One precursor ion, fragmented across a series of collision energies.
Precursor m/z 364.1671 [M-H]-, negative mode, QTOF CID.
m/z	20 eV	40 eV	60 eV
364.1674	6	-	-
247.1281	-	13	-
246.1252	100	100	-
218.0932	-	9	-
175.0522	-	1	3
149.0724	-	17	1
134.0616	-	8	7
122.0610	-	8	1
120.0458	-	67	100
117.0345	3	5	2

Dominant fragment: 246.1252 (C13H16N3O2-) at low energy, 120.0458 (C7H6NO-) at high energy.
{"fragments": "246.1252 C13H16N3O2-; 149.0724 C8H9N2O-; 120.0458 C7H6NO-", "formula": "C21H23N3O3", "smiles": "NC(=O)c1ccc(CNC(=O)C2CCCN2C(=O)Cc2ccccc2)cc1"}
